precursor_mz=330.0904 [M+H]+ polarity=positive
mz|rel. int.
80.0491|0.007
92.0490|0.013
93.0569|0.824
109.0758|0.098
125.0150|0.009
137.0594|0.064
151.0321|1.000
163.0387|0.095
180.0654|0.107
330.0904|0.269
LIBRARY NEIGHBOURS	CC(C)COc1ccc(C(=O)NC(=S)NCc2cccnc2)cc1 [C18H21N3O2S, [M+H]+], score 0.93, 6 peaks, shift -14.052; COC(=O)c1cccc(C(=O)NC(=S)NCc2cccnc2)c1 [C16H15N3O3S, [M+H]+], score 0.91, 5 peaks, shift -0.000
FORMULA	C16H15N3O3S
FRAGMENTS	180.0654 C9H10NO3+, 163.0387 C9H7O3+, 151.0321 C7H7N2S+, 137.0594 C8H9O2+, 109.0758 C6H9N2+, 93.0569 C6H7N+
SMILES	O=C(NC(=S)NCc1cccnc1)c1ccc2c(c1)OCCO2
INSTRUMENT	Orbitrap ID-X
COLLISION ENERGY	NCE 20/30/60 merged
